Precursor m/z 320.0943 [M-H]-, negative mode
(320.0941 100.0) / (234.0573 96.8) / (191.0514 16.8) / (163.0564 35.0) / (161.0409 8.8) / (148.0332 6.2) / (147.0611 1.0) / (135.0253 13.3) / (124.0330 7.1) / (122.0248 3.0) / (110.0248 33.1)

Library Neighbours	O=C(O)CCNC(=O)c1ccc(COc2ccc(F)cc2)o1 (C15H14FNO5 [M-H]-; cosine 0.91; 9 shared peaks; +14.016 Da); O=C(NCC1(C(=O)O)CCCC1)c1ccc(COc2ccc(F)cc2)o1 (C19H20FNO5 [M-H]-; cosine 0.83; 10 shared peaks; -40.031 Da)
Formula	C16H16FNO5
Smiles	CC(CC(=O)O)NC(=O)c1ccc(COc2ccc(F)cc2)o1
Instrument	Bruker timsTOF Pro 2
Collision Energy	20/40/60 eV combined
Ccs	170.0
